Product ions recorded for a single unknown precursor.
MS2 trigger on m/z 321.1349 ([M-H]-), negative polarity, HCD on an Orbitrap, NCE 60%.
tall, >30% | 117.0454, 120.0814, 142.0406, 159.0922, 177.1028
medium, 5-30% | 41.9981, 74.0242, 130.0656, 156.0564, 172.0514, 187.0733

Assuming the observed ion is [M-H]-, M is 321.1349 + 1.0073 = 322.1422 Da.
There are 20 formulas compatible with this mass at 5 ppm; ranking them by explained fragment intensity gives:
C11H15FN10O +2.3 ppm, 97%
C18H18N4O2 -2.5 ppm, 97%
C13H19ClN8 +0.2 ppm, 94%
C9H20FN8O2P -2.8 ppm, 88%
C11H18N10S -4.6 ppm, 81%
Rather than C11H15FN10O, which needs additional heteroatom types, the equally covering C18H18N4O2 is selected (-2.5 ppm, RDBE 12).
Fragment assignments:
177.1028 C10H13N2O-, loss of C8H4N2O
159.0922 C10H11N2-, loss of C8H6N2O2
156.0564 C9H6N3-, loss of C9H11NO2
142.0406 C8H4N3-, loss of C10H13NO2
120.0814 C8H10N-, loss of C10H7N3O2
117.0454 C7H5N2-, loss of C11H12N2O2
41.9981 CNO-, loss of C17H17N3O; cyanate
Assign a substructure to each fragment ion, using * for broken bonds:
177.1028 *NCC(=O)Nc1c(C)cccc1C
120.0814 *Nc1c(C)cccc1C
117.0454 *c1ccc2[nH]ncc2c1
It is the C18H18N4O2 compound drawn as O=C(CNC(=O)c1ccc2[nH]ncc2c1)Nc1c(C)cccc1C.
